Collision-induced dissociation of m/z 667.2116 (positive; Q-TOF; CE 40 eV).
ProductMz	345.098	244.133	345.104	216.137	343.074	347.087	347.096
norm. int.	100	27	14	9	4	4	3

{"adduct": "[2M+Na]+", "neutral_mass": "322.1100", "formula": "C14H18N4O3S"}
